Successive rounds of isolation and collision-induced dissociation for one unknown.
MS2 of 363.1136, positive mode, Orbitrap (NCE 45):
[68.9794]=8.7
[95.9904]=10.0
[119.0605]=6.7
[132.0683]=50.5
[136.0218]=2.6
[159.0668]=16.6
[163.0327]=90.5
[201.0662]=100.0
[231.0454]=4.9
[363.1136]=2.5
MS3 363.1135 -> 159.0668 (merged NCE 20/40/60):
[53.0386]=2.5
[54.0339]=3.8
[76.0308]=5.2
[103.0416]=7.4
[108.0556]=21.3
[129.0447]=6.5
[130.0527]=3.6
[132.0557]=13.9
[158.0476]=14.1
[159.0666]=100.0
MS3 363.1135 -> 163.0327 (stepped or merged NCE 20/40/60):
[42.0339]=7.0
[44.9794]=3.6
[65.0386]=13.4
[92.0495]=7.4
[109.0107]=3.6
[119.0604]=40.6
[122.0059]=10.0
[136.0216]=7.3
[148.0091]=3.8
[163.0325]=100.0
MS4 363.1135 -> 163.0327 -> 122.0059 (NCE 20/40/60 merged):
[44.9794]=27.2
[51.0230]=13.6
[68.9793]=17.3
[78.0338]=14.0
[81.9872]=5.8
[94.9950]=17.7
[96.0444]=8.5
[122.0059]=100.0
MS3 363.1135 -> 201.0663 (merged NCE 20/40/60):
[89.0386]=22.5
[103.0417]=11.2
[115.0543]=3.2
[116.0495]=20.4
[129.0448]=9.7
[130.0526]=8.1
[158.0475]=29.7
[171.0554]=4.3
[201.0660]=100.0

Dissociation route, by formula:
C17H15N8S+ -(C9H8N6)-> C8H7N2S+ -(C2H3N)-> C6H4NS+
Q: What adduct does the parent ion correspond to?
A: [M+H]+
Q: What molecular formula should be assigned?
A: C17H14N8S
Q: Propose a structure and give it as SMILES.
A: Cn1cc(-c2ccc3nnc(Sc4ccc5nn(C)cc5c4)n3n2)cn1
Q: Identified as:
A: c-Met inhibitor 1
